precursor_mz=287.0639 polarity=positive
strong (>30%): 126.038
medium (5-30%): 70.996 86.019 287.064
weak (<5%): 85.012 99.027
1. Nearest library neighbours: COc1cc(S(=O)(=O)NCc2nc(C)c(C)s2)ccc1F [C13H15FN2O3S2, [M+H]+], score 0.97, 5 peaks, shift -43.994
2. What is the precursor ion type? [M+H]+
3. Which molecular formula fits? C10H14N4O2S2
4. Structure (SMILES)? Cc1nc(CNS(=O)(=O)c2cnn(C)c2)sc1C
5. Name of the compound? N-[(4,5-dimethyl-1,3-thiazol-2-yl)methyl]-1-methyl-1H-pyrazole-4-sulfonamide
6. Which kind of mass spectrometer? Bruker timsTOF Pro 2
7. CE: 20/40/60 eV combined
8. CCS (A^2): 162.9
